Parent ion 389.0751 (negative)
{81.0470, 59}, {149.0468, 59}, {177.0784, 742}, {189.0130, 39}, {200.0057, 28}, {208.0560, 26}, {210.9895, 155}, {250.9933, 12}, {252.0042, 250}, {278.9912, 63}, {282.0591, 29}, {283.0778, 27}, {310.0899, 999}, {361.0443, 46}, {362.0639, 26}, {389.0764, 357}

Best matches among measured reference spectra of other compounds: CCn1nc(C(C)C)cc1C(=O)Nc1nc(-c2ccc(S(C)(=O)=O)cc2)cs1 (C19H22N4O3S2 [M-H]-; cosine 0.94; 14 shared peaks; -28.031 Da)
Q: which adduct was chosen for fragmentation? [M-H]-
Which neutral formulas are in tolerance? C17H15F5N2OS (-0.4 ppm), C17H18N4O3S2 (+0.9 ppm), C9H21Cl2N8O3P (-7.1 ppm), C20H20ClO4P (+9.2 ppm); 200 CHNOPSFCl formulas within 10 ppm
What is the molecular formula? C17H18N4O3S2
Deduce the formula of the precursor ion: C17H17N4O3S2-
Major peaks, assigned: 361.0443 C15H13N4O3S2-, 310.0899 C16H14N4OS-, 278.9912 C11H7N2O3S2-, 252.0042 C10H8N2O2S2-, 81.0470 C4H5N2-
Can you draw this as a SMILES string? CCn1nc(C)cc1C(=O)Nc1nc(-c2ccc(S(C)(=O)=O)cc2)cs1
MS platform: Bruker timsTOF Pro 2
Collision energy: 40 eV
CCS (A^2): 201.2
